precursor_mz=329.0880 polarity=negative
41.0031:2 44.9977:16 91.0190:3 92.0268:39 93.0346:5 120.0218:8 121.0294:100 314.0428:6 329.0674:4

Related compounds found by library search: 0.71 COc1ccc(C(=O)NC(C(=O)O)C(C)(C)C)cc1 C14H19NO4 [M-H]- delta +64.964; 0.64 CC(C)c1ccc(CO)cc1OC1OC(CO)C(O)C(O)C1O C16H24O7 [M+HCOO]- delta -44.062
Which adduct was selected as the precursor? [M+HCOO]-
Possible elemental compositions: C13H16O7 (+0.7 ppm), C11H16ClF3N2O (-1.9 ppm), C14H15ClF2N2 (+2.2 ppm), C8H17ClN4O5 (+3.7 ppm); 17 CHNOPSFCl formulas within 5 ppm
Molecular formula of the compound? C13H16O7
Proposed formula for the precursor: C14H17O9-
Which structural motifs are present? aldehyde, alcohol, glycoside, benzene ring
Annotated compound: Helicide
Give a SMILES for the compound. O=Cc1ccc(OC2OC(CO)C(O)C(O)C2O)cc1
Which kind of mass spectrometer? Orbitrap ID-X, MSn scans merged into one pseudo-MS2
Energy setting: stepped or merged NCE 15/20/40/60
